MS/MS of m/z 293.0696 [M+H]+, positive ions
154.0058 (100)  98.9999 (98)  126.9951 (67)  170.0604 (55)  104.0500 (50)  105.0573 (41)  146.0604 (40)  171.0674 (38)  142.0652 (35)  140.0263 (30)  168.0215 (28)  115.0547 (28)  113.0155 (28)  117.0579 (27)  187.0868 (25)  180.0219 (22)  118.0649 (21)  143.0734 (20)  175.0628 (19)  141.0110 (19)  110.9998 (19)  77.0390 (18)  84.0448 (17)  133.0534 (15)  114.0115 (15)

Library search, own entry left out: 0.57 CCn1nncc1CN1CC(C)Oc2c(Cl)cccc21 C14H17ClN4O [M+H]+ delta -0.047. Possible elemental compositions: C14H13ClN2O3 (+2.9 ppm), C12H10ClFN6 (-5.6 ppm), C17H9FN2O2 (-8.5 ppm), C8H11F2N6O2P (-8.9 ppm); 60 CHNOPSFCl formulas within 10 ppm. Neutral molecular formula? C14H13ClN2O3. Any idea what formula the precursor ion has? C14H14ClN2O3+. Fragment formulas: 168.0215 C8H7ClNO+; 154.0058 C7H5ClNO+; 146.0604 C9H8NO+; 140.0263 C7H7ClN+; 126.9951 C6H4ClO+; 105.0573 C7H7N+; 104.0500 C7H6N+; 98.9999 C5H4Cl+. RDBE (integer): 9. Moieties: amide, benzene ring, aryl chloride. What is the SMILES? O=C(c1oc(C)nc1C)N1CCOc2ccc(Cl)cc21. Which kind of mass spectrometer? Bruker timsTOF Pro 2. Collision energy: 60 eV. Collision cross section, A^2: 162.1.
